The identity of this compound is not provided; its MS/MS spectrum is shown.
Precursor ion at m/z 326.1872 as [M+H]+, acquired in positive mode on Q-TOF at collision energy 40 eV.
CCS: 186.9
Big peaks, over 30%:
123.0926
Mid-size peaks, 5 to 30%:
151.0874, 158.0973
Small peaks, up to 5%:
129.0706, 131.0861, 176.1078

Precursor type [M+H]+; M(neutral) = 326.1872 - 1.0073 = 325.1799 Da.
My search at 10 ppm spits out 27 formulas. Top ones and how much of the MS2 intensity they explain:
C16H24FN3O3 -0.8 ppm, 100%
C19H23N3O2 +2.8 ppm, 100%
C9H21F2N9O2 +4.0 ppm, 96%
C12H20FN9O +7.5 ppm, 100%
C16H27N3O2S -7.6 ppm, 100%
Rather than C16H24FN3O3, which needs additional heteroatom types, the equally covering C19H23N3O2 is selected (+2.8 ppm, RDBE 10).
Fragment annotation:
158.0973 C11H12N+, loss of C8H12N2O2
151.0874 C8H11N2O+, loss of C11H13NO
131.0861 C10H11+, loss of C9H13N3O2
129.0706 C10H9+, loss of C9H15N3O2
123.0926 C7H11N2+, loss of C12H13NO2
Likely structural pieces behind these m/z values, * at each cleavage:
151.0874 *C(=O)Cc1c(C)nn(C)c1C
123.0926 *Cc1c(C)nn(C)c1C
So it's Cc1nn(C)c(C)c1CC(=O)N1CCC2(C1)OCc1ccccc12, which fits C19H23N3O2.
No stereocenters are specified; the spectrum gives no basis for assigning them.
